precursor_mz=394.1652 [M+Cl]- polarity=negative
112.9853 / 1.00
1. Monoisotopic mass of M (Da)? 359.1957
2. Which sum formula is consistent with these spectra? C18H25N5O3
3. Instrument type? Orbitrap ID-X
4. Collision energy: NCE 20
